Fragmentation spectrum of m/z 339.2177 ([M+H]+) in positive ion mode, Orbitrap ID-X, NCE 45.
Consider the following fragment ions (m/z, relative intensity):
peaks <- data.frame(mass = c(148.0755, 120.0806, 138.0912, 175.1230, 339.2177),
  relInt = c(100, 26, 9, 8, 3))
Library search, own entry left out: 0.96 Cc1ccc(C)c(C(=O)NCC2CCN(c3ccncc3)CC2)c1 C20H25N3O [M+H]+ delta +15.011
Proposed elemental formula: C20H26N4O
Fragment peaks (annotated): 175.1230 C11H15N2+, 148.0755 C9H10NO+, 120.0806 C8H10N+
Ring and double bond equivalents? 10
Detected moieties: amide, aniline nitrogen, benzene ring, pyridine, piperidine
Give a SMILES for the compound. CN(C)c1cccc(C(=O)NCC2CCN(c3ccccn3)CC2)c1
